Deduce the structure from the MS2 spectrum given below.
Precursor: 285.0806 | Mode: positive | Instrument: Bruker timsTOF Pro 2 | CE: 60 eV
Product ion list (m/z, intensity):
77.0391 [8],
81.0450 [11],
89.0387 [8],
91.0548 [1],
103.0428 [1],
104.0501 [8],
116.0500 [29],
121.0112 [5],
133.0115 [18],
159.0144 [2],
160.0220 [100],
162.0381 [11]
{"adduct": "[M+H]+", "formula": "C14H12N4OS", "smiles": "O=C(NCc1cc[nH]n1)c1cnc(-c2ccccc2)s1"}
